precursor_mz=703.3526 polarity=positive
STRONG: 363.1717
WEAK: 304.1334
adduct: [2M+Na]+
neutral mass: 340.1821
formula: C17H28N2O3S
precursor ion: C34H56N4NaO6S2+
instrument: Bruker timsTOF Pro 2
collision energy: 40 eV
ccs: 274.4
